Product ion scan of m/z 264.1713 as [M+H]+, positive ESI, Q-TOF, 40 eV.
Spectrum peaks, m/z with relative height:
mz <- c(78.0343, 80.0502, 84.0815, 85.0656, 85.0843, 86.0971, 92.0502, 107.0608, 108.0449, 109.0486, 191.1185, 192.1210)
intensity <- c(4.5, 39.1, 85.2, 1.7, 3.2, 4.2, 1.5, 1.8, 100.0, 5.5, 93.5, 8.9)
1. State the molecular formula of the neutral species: C14H21N3O2
2. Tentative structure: CCC(C)C(=O)NCc1ccc(C(=O)N(C)C)nc1
